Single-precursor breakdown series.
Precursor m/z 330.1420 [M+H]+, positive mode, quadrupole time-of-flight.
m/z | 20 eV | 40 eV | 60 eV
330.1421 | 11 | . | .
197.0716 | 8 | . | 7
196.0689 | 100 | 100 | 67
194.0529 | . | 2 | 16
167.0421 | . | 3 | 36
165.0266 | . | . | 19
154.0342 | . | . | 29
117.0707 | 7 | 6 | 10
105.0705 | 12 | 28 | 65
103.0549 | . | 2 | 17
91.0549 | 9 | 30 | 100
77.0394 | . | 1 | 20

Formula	C18H17F2N3O
Smiles	CN(c1ncnc2cc(F)c(F)cc12)C(CCO)c1ccccc1
